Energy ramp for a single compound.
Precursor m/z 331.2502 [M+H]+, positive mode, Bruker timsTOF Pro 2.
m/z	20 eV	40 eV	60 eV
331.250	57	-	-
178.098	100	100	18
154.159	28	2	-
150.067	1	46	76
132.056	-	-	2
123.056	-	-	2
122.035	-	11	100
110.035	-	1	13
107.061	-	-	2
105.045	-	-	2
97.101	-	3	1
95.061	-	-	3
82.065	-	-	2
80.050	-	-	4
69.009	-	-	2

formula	C19H30N4O
smiles	CCn1nc(NC(=O)N(CC2CCCCC2)C2CC2)cc1C1CC1
